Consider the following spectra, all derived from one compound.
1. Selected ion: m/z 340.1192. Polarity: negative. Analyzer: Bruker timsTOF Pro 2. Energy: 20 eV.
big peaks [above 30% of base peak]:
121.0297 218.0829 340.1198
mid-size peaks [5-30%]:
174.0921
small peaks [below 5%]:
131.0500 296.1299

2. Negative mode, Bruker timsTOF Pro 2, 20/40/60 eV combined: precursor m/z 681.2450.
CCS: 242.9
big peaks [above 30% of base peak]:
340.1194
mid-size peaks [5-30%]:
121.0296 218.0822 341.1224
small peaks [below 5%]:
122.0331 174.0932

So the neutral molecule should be 341.1265 from 340.1192 as [M-H]-; 341.1261 from 681.2450 as [2M-H]-.
FORMULA: C19H19NO5
FRAGMENTS: from the [2M-H]- precursor, 340.1194 C19H18NO5-; 218.0822 C12H12NO3-; 121.0296 C7H5O2-
SMILES: Oc1ccc2c(c1)OCCN(C(=O)CCc1ccccc1C(=O)O)C2
NAME: 2-[3-(8-hydroxy-2,3,4,5-tetrahydro-1,4-benzoxazepin-4-yl)-3-oxopropyl]benzoic acid
